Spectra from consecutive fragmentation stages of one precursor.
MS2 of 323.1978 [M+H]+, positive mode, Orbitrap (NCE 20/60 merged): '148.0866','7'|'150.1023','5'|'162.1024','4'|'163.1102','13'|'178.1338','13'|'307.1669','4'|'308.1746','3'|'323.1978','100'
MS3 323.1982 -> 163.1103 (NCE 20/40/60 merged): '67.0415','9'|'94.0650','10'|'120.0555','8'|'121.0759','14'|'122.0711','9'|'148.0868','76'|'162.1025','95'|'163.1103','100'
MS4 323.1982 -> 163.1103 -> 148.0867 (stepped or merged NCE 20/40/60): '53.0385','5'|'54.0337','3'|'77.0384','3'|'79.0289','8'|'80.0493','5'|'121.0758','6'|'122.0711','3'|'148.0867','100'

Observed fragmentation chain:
C18H23N6+ -(C9H10N3)-> C9H13N3+ -(CH3)-> C8H10N3+
{"formula": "C18H22N6", "smiles": "CC(C)(C)c1ccc(N2CCN(c3ccc(C#N)nc3)CC2)nn1"}
